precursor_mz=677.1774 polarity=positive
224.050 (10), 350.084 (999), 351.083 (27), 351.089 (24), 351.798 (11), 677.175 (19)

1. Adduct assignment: [2M+Na]+
2. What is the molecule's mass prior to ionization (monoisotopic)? 327.0943
3. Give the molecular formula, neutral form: C13H12F3N5O2
4. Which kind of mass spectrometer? Bruker timsTOF Pro 2
5. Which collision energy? 20/40/60 eV combined
6. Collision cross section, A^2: 248.4
